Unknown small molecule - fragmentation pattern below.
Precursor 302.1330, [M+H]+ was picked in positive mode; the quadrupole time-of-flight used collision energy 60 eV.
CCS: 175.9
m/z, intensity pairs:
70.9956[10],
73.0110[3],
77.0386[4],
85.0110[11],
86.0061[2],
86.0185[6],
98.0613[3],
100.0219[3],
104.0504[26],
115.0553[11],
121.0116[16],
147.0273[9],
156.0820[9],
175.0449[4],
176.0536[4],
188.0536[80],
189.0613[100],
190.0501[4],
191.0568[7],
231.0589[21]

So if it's [M+H]+, the molecule itself is 302.1330 - 1.0073 = 301.1257 Da.
Accurate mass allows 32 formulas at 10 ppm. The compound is C16H19N3OS (+2.8 ppm, 9 rings plus double bonds).
Annotated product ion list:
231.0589 C12H11N2OS+, loss of pyrrolidine (C4H9N)
189.0613 C11H11NS+, loss of C5H9N2O
188.0536 C11H10NS+, loss of C5H10N2O
176.0536 C10H10NS+, loss of C6H10N2O
175.0449 C10H9NS+, loss of C6H11N2O
77.0386 C6H5+, loss of C10H15N3OS; phenyl
Bond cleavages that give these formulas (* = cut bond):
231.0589 *C(=O)NCc1sc(-c2ccccc2)nc1C
189.0613 *Cc1sc(-c2ccccc2)nc1C
188.0536 *Cc1sc(-c2ccccc2)nc1C
176.0536 *c1sc(-c2ccccc2)nc1C
Conclusion: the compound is Cc1nc(-c2ccccc2)sc1CNC(=O)N1CCCC1, formula C16H19N3OS.
